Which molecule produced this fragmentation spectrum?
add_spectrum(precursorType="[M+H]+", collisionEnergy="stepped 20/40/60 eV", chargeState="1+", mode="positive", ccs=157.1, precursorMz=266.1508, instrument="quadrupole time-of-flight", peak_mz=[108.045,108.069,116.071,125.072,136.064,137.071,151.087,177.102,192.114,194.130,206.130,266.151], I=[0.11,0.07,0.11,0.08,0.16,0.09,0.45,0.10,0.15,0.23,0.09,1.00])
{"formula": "C13H19N3O3", "smiles": "N1(C(=O)COC)CCN(c2ccc(OC)cn2)CC1"}
